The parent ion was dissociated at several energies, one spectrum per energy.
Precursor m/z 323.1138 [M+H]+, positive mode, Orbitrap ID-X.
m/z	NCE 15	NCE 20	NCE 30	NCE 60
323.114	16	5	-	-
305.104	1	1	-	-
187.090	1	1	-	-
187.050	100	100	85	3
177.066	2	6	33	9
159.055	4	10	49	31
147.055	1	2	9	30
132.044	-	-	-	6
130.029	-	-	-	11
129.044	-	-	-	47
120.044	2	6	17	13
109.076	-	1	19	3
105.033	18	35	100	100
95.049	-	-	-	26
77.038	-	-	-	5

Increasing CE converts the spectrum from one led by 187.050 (C10H7N2O2+) to one led by 105.033 (C7H5O+).
- What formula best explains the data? C17H14N4O3
- Resolved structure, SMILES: O=C(Cn1cnc2ccccc2c1=O)NNC(=O)c1ccccc1
